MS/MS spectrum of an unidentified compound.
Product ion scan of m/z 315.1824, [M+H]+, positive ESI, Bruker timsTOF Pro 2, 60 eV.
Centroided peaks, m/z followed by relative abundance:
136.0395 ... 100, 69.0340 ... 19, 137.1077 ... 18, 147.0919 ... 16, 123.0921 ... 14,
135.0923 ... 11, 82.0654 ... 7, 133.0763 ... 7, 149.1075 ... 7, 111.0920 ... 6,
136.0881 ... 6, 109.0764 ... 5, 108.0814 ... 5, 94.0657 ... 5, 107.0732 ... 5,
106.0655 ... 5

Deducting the [M+H]+ adduct from the precursor gives 315.1824 - 1.0073 = 314.1751 Da.
Considering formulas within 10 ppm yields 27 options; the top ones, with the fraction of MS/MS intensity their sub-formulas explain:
C14H23FN4O3 -0.9 ppm, 100%
C15H27N2O3P -2.6 ppm, 98%
C17H22N4O2 +2.7 ppm, 98%
C14H26N4O2S -8.0 ppm, 98%
Parsimony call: C17H22N4O2 (+2.7 ppm, RDBE 9) beats C14H23FN4O3, which covers the fragments equally but needs more heteroatom kinds.
Fragment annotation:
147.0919 C9H11N2+, loss of C8H12N2O2
137.1077 C8H13N2+, loss of C9H10N2O2
136.0395 C7H6NO2+, loss of C10H17N3
123.0921 C7H11N2+, loss of C10H12N2O2
69.0340 C4H5O+, loss of C13H18N4O
The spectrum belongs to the C17H22N4O2 compound Cc1nn(C)c(C)c1C1CCCN1C(=O)c1cc(C2CC2)on1.
